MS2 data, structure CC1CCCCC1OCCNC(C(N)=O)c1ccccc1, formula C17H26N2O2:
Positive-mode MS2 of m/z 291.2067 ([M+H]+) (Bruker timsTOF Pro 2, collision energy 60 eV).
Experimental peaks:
<pre>
77.039, 29;
79.054, 81;
91.054, 14;
103.054, 16;
104.050, 3;
105.070, 95;
106.065, 100;
117.058, 14;
132.081, 15;
150.092, 20
</pre>
